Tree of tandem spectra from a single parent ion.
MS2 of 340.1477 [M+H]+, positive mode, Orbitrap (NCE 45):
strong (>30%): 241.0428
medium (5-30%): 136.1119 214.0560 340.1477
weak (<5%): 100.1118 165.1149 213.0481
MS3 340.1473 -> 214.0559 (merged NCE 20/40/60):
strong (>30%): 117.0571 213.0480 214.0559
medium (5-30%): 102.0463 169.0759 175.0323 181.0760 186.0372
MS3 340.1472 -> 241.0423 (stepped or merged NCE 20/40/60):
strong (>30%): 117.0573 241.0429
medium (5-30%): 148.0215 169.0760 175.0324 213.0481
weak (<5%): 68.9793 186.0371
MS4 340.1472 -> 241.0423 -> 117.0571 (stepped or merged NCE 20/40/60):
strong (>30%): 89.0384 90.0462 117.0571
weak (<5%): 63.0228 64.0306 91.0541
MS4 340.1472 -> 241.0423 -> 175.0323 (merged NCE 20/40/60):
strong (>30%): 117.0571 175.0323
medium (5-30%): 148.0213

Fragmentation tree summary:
C19H22N3OS+ -(C7H12NO)-> C12H10N2S+
C19H22N3OS+ -(C6H13N)-> C13H9N2OS+
Which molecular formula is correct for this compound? C19H21N3OS. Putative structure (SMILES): CC1CCN(C(=O)Cc2csc3nc(-c4ccccc4)cn23)CC1.
